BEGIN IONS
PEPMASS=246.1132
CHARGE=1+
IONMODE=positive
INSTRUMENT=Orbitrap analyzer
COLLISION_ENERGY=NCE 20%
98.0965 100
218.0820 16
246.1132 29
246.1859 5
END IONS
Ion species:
[M]+
MolecularFormula:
C14H16NO3+
Any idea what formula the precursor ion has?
C14H16NO3+
Neutral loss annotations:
C2H4 (ethylene) to 218.0820
Compound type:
Carboxylic acids and derivatives / Amino acids, peptides, and analogues
Propose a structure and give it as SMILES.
CCOC(=O)C[n+]1cccc2cc(OC)ccc21
